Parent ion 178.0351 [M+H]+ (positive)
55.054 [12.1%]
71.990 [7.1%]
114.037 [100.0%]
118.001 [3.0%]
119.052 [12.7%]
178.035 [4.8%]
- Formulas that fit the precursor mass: C6H11NOS2 (-2.2 ppm), C5H7NO6 (+2.7 ppm), C6H3N5O2 (-4.8 ppm)
- Formula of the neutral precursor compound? C6H11NOS2
- Compound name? 4-Methylsulfinylbutyl isothiocyanate
- Molecular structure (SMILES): C[S+]([O-])CCCCN=C=S
- Usual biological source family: Brassicaceae
- Instrument: Orbitrap ID-X
- CE: 15% (normalized)
